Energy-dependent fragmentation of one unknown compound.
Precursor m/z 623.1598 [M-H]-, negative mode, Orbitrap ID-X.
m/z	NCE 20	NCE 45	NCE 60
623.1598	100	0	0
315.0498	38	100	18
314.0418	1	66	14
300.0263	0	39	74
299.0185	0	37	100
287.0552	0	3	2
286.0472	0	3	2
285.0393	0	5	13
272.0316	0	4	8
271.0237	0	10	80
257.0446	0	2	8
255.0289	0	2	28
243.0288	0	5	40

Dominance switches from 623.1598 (C28H31O16-) to 299.0185 (C15H7O7-) across the collision energy range.
{"formula": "C28H32O16", "smiles": "COc1cc(-c2oc3cc(O)cc(O)c3c(=O)c2OC2OC(COC3OC(C)C(O)C(O)C3O)C(O)C(O)C2O)ccc1O", "name": "Narcissoside", "reported_from": "Calendula officinalis, Ginkgo biloba, among others"}
